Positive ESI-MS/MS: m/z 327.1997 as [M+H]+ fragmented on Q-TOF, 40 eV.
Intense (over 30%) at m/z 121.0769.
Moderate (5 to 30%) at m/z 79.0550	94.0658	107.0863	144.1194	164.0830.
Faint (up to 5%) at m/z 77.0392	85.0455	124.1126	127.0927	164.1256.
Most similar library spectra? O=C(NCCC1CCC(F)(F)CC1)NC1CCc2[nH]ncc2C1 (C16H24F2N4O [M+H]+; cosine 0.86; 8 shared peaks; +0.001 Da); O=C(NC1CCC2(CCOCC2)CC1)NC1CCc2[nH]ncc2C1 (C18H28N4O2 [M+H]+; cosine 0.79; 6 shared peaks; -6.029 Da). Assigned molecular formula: C16H24F2N4O. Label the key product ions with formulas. 164.0830 C8H10N3O+; 144.1194 C8H15FN+; 127.0927 C8H12F+. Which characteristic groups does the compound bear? urea; pyrazole. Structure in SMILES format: O=C(NCCC1CCC(F)(F)CC1)NC1CCc2cn[nH]c2C1.
